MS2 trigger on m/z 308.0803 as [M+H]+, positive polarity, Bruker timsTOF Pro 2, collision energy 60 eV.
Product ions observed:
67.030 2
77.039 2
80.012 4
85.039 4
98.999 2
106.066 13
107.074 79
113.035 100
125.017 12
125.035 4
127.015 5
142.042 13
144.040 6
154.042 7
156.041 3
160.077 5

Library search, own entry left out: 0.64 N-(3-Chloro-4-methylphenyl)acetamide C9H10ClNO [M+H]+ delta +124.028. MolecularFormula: C14H14ClN3O3. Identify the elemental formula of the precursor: C14H15ClN3O3+. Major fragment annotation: 142.042 C7H9ClN+; 113.035 C4H5N2O2+; 107.074 C7H9N+. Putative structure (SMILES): Cc1ccc(NC(=O)CCn2[nH]c(=O)ccc2=O)cc1Cl.
